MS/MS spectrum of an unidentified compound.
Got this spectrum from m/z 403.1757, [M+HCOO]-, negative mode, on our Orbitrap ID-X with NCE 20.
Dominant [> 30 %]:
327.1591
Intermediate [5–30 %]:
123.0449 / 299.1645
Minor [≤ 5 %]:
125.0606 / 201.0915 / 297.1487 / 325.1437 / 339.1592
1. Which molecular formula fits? C21H26O5
2. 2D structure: CC12C=CC(=O)C=C1CCC1C2C(=O)CC2(C)C1CCC2(O)C(=O)CO
3. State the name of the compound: prednisone
